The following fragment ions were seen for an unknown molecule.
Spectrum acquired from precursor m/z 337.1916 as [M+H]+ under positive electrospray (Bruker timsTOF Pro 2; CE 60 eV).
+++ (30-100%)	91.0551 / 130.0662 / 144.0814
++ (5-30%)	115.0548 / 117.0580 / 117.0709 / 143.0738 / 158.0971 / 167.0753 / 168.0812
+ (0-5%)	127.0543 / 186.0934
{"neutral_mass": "336.1838", "precursor_ion": "C21H25N2O2+", "fragments": "168.0812 C12H10N+; 144.0814 C10H10N+; 143.0738 C10H9N+; 130.0662 C9H8N+; 117.0709 C9H9+; 117.0580 C8H7N+; 115.0548 C9H7+; 91.0551 C7H7+", "diagnostic_ions": "130.0662 = indolylmethyl (quinolinium), 91.0551 = benzyl/tropylium", "formula": "C21H24N2O2", "rdbe": "11", "groups": "amide, alcohol, benzene ring, indole", "smiles": "O=C(CCCc1c[nH]c2ccccc12)NCC(O)Cc1ccccc1"}
